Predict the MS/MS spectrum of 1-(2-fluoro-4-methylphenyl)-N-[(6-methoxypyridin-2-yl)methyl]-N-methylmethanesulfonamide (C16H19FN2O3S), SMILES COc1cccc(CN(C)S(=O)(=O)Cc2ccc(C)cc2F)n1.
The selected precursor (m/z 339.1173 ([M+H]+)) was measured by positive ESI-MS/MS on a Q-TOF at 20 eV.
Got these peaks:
strong (>30%): 123.0613 [C8H8F+] 275.1562
medium (5-30%): 151.0871 [C8H11N2O+] 153.1031 199.0541 339.1181 [C16H20FN2O3S+]
weak (<5%): 244.1141 255.1501
Ion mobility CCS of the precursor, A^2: 173.6
